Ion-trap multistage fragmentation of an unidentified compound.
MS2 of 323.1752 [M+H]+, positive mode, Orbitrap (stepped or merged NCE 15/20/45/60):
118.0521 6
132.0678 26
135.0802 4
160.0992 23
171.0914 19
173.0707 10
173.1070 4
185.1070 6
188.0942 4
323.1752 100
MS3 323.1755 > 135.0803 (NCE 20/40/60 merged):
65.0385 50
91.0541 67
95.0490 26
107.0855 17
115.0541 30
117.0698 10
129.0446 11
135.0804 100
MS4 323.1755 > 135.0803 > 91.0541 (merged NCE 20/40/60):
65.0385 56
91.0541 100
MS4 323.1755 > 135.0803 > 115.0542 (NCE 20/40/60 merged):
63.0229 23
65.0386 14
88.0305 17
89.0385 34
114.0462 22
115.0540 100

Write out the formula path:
C20H23N2O2+ -(C11H12N2O)-> C9H11O+ -(C2H4O)-> C7H7+
C20H23N2O2+ -(C11H12N2O)-> C9H11O+ -(H4O)-> C9H7+
FORMULA: C20H22N2O2
SMILES: O(CCn1c(C2CCCO2)nc2ccccc21)c1ccccc1C
